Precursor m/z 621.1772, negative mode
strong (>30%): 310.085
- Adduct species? [2M-H]-
- Formula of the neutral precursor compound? C15H18ClNO4
- Instrument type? Bruker timsTOF Pro 2
- CE: 20 eV
- CCS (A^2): 233.2
